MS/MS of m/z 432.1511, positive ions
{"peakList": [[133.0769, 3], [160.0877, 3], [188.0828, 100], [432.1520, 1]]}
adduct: [M+H]+
candidate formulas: C17H29ClF2NO5P (-0.4 ppm), C15H26ClN9S2 (-0.7 ppm), C20H22FN5O3S (+2.5 ppm), C20H27F2NO3S2 (+8.8 ppm), C13H25F3N7O2PS (-9.7 ppm); 184 CHNOPSFCl formulas within 10 ppm
formula: C20H22FN5O3S
precursor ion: C20H23FN5O3S+
smiles: Cc1cc(C)n2nc(C)c(C(=O)N3CCN(S(=O)(=O)c4cccc(F)c4)CC3)c2n1
instrument: Bruker timsTOF Pro 2
collision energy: stepped 20/40/60 eV
ccs: 193.6
